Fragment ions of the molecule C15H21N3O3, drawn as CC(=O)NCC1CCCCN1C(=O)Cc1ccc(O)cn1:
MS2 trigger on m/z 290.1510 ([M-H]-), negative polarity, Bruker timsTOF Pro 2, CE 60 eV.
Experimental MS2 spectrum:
78.035 ... 999 (C5H4N-), 106.030 ... 574 (C6H4NO-), 107.038 ... 115 (C6H5NO-), 108.045 ... 77 (C6H6NO-), 134.024 ... 95 (C7H4NO2-), 144.042 ... 31, 146.062 ... 32 (C9H8NO-), 153.103 ... 70 (C8H13N2O-)
CCS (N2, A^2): 169.2
